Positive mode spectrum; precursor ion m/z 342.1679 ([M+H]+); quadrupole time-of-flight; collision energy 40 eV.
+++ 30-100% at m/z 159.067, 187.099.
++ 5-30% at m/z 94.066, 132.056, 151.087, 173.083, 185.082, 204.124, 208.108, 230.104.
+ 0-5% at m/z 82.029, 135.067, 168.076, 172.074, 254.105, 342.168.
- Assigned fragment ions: 208.108 C10H14N3O2+, 187.099 C10H11N4+, 159.067 C8H7N4+
- m/z 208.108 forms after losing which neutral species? C6H6N4
- Which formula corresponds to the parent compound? C16H19N7O2
- Note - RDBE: 11
- Enter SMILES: Cn1c(N2CCC(Nc3nccn4nccc34)C2)cc(=O)n(C)c1=O
